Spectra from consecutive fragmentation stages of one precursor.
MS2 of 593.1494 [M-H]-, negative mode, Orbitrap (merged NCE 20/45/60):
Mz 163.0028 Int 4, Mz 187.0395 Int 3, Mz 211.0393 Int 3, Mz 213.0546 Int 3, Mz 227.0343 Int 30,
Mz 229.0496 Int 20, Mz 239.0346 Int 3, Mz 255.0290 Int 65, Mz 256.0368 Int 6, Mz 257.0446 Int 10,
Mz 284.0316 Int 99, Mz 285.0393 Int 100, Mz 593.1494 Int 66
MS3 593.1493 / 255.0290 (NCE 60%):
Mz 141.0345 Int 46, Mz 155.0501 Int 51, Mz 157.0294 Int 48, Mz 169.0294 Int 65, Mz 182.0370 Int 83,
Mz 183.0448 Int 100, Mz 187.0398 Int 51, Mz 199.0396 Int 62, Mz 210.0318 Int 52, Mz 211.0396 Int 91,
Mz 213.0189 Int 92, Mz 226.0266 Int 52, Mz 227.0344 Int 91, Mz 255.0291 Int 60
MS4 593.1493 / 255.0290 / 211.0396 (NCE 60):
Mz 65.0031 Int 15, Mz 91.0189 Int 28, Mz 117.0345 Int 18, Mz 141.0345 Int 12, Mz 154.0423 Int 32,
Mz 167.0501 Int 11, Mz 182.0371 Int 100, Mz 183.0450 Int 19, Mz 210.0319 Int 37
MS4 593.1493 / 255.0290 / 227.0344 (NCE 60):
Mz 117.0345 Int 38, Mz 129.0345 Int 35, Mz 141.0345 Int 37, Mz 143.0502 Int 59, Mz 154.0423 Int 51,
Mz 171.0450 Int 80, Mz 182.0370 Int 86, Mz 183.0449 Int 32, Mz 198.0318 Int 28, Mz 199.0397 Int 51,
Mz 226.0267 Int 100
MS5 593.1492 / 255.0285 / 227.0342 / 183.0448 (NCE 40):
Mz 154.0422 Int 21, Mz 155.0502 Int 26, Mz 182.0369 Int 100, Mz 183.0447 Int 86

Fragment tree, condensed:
C27H29O15-, minus C13H22O10 gives C14H7O5-, minus CO2 gives C13H7O3-
C27H29O15-, minus C13H22O10 gives C14H7O5-, minus CO gives C13H7O4-, minus CO2 gives C12H7O2-
formula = C27H30O15
class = Flavonoid glycosides
np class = Shikimates and Phenylpropanoids; Flavonoids; Flavonols
smiles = CC1OC(OCC2OC(Oc3c(-c4ccc(O)cc4)oc4cc(O)cc(O)c4c3=O)C(O)C(O)C2O)C(O)C(O)C1O
name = Nicotiflorin
